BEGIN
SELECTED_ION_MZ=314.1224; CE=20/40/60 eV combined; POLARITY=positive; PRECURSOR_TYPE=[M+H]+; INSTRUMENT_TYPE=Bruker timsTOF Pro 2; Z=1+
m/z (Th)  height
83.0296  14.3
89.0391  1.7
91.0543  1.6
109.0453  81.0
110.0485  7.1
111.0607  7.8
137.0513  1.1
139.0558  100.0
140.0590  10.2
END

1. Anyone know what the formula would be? C15H20FNO3S
2. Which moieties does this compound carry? amide, methoxy, benzene ring, aryl fluoride
3. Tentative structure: COc1ccc(F)cc1CS(=O)CC(=O)NC1CCCC1
